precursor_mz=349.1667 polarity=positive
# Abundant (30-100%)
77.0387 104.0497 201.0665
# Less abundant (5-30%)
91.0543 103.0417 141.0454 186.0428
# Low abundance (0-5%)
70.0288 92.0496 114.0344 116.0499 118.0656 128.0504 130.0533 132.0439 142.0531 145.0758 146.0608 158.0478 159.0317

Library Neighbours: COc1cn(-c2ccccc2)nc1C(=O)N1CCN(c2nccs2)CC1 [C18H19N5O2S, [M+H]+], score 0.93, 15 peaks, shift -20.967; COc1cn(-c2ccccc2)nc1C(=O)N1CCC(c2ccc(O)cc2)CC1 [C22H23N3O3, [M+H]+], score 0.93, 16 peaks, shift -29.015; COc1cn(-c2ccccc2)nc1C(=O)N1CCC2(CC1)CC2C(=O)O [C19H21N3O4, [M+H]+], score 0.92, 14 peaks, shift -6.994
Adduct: [M+H]+
Formula: C20H20N4O2
Precursor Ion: C20H21N4O2+
Smiles: COc1cn(-c2ccccc2)nc1C(=O)N(Cc1ccccn1)C1CC1
Name: N-cyclopropyl-4-methoxy-1-phenyl-N-[(pyridin-2-yl)methyl]-1H-pyrazole-3-carboxamide
Instrument: Bruker timsTOF Pro 2
Collision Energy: 60 eV
Ccs: 186.7
